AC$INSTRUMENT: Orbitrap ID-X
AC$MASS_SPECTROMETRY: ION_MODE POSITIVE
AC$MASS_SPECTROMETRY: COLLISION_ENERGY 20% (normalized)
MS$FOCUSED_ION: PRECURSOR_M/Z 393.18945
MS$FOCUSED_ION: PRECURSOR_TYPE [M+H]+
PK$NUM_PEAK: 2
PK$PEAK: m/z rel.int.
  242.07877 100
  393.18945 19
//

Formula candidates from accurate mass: C20H23F3N4O (-0.6 ppm), C10H30ClN8O4P (+1.4 ppm), C17H29F5O2S (+3.4 ppm), C13H29FN2O10 (+4.0 ppm); 45 CHNOPSFCl formulas within 5 ppm
Candidate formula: C20H23F3N4O
Annotate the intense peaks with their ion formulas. 242.07877 C12H11F3NO+
Functional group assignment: amide; aniline nitrogen; benzene ring; piperidine; pyrrolidine; pyrazole; trifluoromethyl
Please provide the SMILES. O=C(c1ccc(C(F)(F)F)cc1N1CCCC1)N1CCC(c2cn[nH]c2)CC1
